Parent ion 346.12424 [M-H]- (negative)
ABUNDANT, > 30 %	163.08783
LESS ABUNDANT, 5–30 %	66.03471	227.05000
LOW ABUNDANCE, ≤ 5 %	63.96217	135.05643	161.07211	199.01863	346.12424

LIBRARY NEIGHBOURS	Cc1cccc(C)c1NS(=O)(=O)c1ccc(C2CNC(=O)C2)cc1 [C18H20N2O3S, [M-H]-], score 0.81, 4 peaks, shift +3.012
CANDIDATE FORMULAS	C15H26NO4PS (-1.4 ppm), C17H18F5NO (+1.9 ppm), C17H21N3O3S (+3.3 ppm), C15H23FNO5P (+5.0 ppm); 33 CHNOPSFCl formulas within 5 ppm
FORMULA	C17H21N3O3S
PRECURSOR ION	C17H20N3O3S-
GROUPS	lactam; aniline nitrogen; sulfonamide; benzene ring
NAME	2-ETHYL-N-(2-ETHYLPHENYL)-1-OXO-1H,2H,3H,4H-PYRROLO[1,2-A]PYRAZINE-7-SULFONAMIDE
SMILES	c1c(S(=O)(=O)Nc2ccccc2CC)cc2n1CCN(CC)C2=O
INSTRUMENT	Orbitrap ID-X
COLLISION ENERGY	NCE 60
